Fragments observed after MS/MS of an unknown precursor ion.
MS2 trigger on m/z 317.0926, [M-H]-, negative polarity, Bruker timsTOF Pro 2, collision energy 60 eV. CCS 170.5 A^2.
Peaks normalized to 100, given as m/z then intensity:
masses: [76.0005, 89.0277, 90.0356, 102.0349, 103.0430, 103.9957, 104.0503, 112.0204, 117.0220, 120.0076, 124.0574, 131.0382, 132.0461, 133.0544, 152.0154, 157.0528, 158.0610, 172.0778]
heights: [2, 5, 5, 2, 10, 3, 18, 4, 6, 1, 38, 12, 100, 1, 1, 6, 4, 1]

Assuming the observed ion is [M-H]-, M is 317.0926 + 1.0073 = 318.0999 Da.
Mass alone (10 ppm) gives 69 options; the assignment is C14H14F4N2O2, error +2.3 ppm, RDBE 7.
Given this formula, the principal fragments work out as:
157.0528 C10H7NO-, loss of C4H6F4NO
131.0382 C8H5NO-, loss of C6H8F4NO
124.0574 C7H7FN-, loss of C7H6F3NO2
104.0503 C7H6N-, loss of C7H7F4NO2
103.0430 C7H5N-, loss of C7H8F4NO2
The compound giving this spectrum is N-(2-fluoro-4-methylphenyl)-5-oxo-1-(2,2,2-trifluoroethyl)pyrrolidine-3-carboxamide, C14H14F4N2O2, SMILES C1C(=O)N(CC(F)(F)F)CC1C(=O)Nc1ccc(C)cc1F.
